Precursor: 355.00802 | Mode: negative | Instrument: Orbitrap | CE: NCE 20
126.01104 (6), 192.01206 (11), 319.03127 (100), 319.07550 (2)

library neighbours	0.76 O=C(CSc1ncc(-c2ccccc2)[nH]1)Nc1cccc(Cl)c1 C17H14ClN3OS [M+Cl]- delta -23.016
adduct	[M+Cl]-
formula	C15H13ClN2O2S
fragments	319.03127 C15H12ClN2O2S-; 192.01206 C9H6NO2S-; 126.01104 C6H5ClN-
neutral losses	ClH (hydrogen chloride) to 319.03127
groups	aniline nitrogen; benzene ring; aryl chloride
smiles	S=C(NCc1ccc2c(c1)OCO2)Nc1ccc(Cl)cc1
name	1-(1,3-benzodioxol-5-ylmethyl)-3-(4-chlorophenyl)thiourea
